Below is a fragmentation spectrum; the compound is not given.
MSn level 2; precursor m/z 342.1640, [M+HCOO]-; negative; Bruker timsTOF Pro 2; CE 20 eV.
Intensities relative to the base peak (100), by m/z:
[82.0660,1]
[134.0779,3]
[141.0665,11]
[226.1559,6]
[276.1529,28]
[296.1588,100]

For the [M+HCOO]- case the neutral comes to 342.1640 - 44.9982 = 297.1658 Da.
Mass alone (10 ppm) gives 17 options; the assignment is C12H22F3N3O2, error -2.1 ppm, RDBE 2.
Here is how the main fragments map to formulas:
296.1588 C12H21F3N3O2-, loss of formic acid from the adduct (CH2O2)
276.1529 C12H20F2N3O2-, loss of CH3FO2
226.1559 C11H20N3O2-, loss of C2H3F3O2
141.0665 C6H9N2O2-, loss of C7H14F3NO2
134.0779 C6H10F2N-, loss of C7H13FN2O4
Annotated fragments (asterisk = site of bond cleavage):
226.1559 *C(NC(=O)NC(C)C(=O)N(C)C)C(C)CC
141.0665 *C(=O)NC(C)C(=O)N(C)C
All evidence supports C12H22F3N3O2 with the connectivity CCC(C)C(NC(=O)NC(C)C(=O)N(C)C)C(F)(F)F.
A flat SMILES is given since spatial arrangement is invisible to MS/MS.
